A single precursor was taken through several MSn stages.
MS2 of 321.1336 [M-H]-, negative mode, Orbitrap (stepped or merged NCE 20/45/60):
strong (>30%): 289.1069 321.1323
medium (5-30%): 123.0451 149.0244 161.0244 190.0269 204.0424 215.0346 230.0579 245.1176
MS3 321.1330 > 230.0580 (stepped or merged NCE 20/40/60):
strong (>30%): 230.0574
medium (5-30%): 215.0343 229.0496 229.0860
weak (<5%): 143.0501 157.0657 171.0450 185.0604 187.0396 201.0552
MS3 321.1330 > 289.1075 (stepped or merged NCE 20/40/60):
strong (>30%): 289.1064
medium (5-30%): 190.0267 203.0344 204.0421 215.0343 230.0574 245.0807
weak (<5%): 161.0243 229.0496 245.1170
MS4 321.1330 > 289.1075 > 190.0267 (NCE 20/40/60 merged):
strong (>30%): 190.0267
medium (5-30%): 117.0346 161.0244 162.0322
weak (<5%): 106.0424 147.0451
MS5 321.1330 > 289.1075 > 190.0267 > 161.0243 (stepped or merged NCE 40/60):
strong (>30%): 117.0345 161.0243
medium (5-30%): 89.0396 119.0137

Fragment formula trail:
C17H21O6- -(CH4O)-> C16H17O5-
{"formula": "C17H22O6", "class": "Phenylpropanoids and polyketides / Macrolides and analogues", "smiles": "COC1CCCC(C)OC(=O)Cc2cc(O)cc(O)c2C(=O)C1", "name": "11-beta-methoxycurvularin"}
